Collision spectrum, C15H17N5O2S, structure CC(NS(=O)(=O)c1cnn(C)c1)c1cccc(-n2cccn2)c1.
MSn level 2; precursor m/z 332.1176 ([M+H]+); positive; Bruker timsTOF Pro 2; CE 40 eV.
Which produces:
171.0919 999 C11H11N2+
144.0811 214
156.0687 133 C10H8N2+
130.0654 94
145.0068 73 C4H5N2O2S+
103.0547 64 C8H7+
117.0702 50
154.0652 40 C11H8N+
